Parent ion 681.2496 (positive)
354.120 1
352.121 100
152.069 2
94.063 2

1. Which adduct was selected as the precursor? [2M+Na]+
2. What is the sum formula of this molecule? C15H23NO5S
3. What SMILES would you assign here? c1(S(=O)(=O)CC(=O)N(C)C(C)C)cc(OC)c(OC)cc1C
4. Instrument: Bruker timsTOF Pro 2
5. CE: 60 eV
6. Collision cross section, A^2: 260.0
